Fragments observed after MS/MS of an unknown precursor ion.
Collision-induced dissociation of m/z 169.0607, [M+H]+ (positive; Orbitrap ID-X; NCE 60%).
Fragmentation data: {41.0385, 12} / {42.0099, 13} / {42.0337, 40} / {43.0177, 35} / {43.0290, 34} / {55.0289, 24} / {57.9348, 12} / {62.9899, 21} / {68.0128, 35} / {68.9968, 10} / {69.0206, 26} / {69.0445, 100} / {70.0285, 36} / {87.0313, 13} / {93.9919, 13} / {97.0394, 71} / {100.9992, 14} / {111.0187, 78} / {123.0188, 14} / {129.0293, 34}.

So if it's [M+H]+, the molecule itself is 169.0607 - 1.0073 = 168.0534 Da.
Tolerance 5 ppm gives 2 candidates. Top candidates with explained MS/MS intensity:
C7H8N2O3 -0.4 ppm, 93%
C5H10F2N2S +0.9 ppm, 38%
Anyone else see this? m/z 111.0187 fits C4H3N2O2+ from C7H8N2O3 but nothing from C5H10F2N2S.
Fragments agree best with C7H8N2O3, which has 5 rings plus double bonds and a -0.4 ppm error.
Consistent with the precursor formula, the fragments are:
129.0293 C4H5N2O3+, loss of C3H4
123.0188 C5H3N2O2+, loss of C2H6O
111.0187 C4H3N2O2+, loss of C3H6O
97.0394 C4H5N2O+, loss of C3H4O2
93.9919 C4NO2+, loss of C3H9NO
69.0445 C3H5N2+, loss of C4H4O3
55.0289 C2H3N2+, loss of C5H6O3
43.0177 C2H3O+, loss of C5H6N2O2
42.0099 C2H2O+, loss of C5H7N2O2
Which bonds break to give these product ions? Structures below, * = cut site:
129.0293 *Oc1c(C(=O)O)cnn1*
123.0188 *Cn1ncc(C(=O)O)c1*
111.0187 *c1c(C(=O)O)cnn1*
Identified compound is 6,7-DIHYDRO-5H-PYRAZOLO[5,1-B][1,3]OXAZINE-3-CARBOXYLIC ACID; C7H8N2O3; O=C(O)c1cnn2c1OCCC2
